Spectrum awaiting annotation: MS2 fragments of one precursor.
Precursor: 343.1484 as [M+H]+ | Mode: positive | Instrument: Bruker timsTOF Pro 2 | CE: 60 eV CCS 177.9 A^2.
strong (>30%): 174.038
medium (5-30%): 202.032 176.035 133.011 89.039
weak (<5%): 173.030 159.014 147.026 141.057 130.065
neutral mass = 342.1402
formula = C19H22N2O2S
groups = amide; benzene ring; pyrrolidine; thiazole
smiles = Cc1nc(-c2cccc(C(=O)N3CCC4(CCCOC4)C3)c2)cs1
name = 2-[3-(2-methyl-1,3-thiazol-4-yl)benzoyl]-7-oxa-2-azaspiro[4.5]decane
